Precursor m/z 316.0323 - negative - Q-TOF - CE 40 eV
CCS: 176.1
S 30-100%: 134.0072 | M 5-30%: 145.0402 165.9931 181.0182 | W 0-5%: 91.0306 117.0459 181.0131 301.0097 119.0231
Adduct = [M-H]-
Candidate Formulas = C7H14Cl2FN7S (+1.0 ppm), C15H12ClN3OS (+1.9 ppm), C14H17Cl2NOS (-3.8 ppm), C10H12N3O7P (-5.4 ppm), C10H18ClFNO3PS (-6.9 ppm); 70 CHNOPSFCl formulas within 10 ppm
Formula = C15H12ClN3OS
Groups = amide, benzene ring, pyridine, thiazole, aryl chloride
Smiles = CC(NC(=O)c1ccc2ncsc2c1)c1ccc(Cl)cn1
